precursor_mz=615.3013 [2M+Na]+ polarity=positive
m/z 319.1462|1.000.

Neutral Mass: 296.1558
Formula: C15H24N2O2S
Instrument: Bruker timsTOF Pro 2
Collision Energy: 60 eV
Ccs: 241.7
